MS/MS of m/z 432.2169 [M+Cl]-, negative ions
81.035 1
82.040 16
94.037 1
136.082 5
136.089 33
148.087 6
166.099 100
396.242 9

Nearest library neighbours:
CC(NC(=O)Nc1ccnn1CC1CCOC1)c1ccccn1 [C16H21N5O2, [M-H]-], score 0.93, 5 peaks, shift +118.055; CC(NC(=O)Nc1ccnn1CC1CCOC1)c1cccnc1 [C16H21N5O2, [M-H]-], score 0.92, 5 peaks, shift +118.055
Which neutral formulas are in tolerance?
C22H31N5O2 (-0.7 ppm), C14H35N7O4S (+0.9 ppm), C19H32FN5O3 (-3.6 ppm), C15H33F2N7OS (+10.0 ppm); 37 CHNOPSFCl formulas within 10 ppm
Composition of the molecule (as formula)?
C22H31N5O2
Give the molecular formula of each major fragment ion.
396.242 C22H30N5O2-, 166.099 C8H12N3O-, 148.087 C8H10N3-, 136.089 C7H10N3-, 82.040 C3H4N3-
Ring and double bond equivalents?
10
Structure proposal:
CC(C)(CNC(=O)Nc1ccnn1CC1CCOC1)N1CCc2ccccc2C1
Instrument:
Bruker timsTOF Pro 2
Energy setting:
40 eV
CCS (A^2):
207.6
